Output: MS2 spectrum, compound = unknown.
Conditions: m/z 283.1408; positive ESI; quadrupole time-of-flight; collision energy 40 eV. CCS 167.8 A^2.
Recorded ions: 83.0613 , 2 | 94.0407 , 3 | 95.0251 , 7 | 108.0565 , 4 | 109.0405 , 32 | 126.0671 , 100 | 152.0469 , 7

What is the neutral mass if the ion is [M+H]+? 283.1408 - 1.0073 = 282.1335 Da.
21 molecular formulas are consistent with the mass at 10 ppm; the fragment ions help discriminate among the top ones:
C9H19FN4O5 -1.5 ppm, 100%
C12H18N4O4 +2.5 ppm, 100%
C10H23N2O5P -3.3 ppm, 100%
Rather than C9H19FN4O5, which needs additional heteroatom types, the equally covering C12H18N4O4 is selected (+2.5 ppm, RDBE 6).
Fragment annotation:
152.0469 C6H6N3O2+, loss of C6H13NO2
126.0671 C5H8N3O+, loss of C7H11NO3
109.0405 C5H5N2O+, loss of C7H14N2O3
108.0565 C5H6N3+, loss of C7H13NO4
95.0251 C4H3N2O+, loss of C8H16N2O3
Best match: COc1nccc(NC(=O)NCC2(O)CCOCC2)n1 [C12H18N4O4]
